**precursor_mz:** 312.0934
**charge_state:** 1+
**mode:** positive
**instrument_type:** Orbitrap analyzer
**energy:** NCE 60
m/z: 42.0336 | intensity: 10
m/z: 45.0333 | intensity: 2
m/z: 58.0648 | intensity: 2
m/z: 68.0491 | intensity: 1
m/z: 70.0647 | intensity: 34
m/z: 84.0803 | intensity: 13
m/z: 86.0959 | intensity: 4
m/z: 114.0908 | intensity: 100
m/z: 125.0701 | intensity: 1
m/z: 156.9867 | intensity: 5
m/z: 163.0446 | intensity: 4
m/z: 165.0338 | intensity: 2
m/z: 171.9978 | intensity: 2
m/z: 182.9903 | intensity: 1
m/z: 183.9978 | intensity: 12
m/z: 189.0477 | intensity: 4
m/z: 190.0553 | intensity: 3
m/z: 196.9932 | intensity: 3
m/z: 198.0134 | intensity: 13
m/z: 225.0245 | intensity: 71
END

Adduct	[M+H]+
Formula	C14H18ClN3OS
Name	6-chloro-4-methyl-N-(2-morpholinoethyl)benzo[d]thiazol-2-amine
Smiles	Cc1cc(Cl)cc2sc(NCCN3CCOCC3)nc12
